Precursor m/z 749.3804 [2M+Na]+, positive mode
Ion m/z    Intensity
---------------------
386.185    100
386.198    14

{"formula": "C19H26FN3O3", "fragments": "386.185 C19H26FN3NaO3+", "rdbe": "8", "instrument": "Bruker timsTOF Pro 2", "collision_energy": "20 eV", "ccs": "273.0"}
